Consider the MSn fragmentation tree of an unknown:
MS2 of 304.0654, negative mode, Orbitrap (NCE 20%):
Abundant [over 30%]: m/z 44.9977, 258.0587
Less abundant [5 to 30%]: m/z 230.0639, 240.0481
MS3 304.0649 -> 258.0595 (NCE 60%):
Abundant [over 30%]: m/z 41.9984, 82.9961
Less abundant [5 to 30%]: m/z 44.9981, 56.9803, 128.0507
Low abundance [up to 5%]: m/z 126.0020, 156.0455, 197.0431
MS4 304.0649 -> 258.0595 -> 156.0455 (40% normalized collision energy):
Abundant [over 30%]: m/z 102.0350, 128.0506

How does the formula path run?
C15H14NO4S- -(CH2O2)-> C14H12NO2S- -(C4H6OS)-> C10H6NO-
ADDUCT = [M+HCOO]-
FORMULA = C14H13NO2S
SMILES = O=C(NC1c2ccccc2CC1O)c1ccsc1
